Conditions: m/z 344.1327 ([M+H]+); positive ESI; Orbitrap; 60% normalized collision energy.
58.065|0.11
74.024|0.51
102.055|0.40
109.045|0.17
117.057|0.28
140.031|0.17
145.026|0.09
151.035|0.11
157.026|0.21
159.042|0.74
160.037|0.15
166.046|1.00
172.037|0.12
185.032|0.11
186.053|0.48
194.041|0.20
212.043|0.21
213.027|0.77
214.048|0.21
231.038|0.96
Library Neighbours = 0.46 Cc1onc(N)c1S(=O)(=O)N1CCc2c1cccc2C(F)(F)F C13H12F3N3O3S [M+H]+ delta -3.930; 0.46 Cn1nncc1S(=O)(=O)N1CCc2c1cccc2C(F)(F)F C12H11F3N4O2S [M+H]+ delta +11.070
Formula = C14H16F3N5O2
Smiles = CCOCCCNC(=O)c1nnn(-c2ccc(C(F)(F)F)cc2)n1
